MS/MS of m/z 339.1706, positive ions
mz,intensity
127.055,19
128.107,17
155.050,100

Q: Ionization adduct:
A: [M+H]+
Q: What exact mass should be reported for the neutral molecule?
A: 338.1630
Q: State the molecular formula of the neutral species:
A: C20H22N2O3
Q: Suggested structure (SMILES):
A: O=C(NCC(=O)N1CCOCC12CCC2)c1ccc2ccccc2c1
Q: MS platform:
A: Bruker timsTOF Pro 2
Q: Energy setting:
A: 40 eV
Q: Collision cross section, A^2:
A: 261.2
